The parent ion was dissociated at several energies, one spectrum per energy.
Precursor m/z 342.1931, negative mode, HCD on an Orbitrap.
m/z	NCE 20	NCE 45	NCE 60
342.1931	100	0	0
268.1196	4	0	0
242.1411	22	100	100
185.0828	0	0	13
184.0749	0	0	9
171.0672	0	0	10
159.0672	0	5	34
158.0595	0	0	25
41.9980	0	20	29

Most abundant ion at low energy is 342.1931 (C18H24N5O2-); at high energy it is 242.1411 (C13H16N5-).
1. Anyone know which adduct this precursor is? [M-H]-
2. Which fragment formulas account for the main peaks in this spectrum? 242.1411 C13H16N5-; 185.0828 C10H9N4-; 171.0672 C9H7N4-; 159.0672 C8H7N4-; 158.0595 C8H6N4-; 41.9980 CNO-
3. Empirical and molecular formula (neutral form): C18H25N5O2
4. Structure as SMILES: CC(C)(C)OC(=O)N1CCCN(c2cc(-c3ccncc3)[nH]n2)CC1
